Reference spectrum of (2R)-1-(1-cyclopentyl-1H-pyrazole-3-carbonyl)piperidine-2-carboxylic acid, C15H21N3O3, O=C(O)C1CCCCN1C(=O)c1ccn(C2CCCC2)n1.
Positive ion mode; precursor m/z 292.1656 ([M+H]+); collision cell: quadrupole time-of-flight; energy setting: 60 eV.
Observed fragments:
abundant (30-100%): 95.0244 [C4H3N2O+]. less abundant (5-30%): 84.0811 [C5H10N+].
CCS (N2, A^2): 168.5
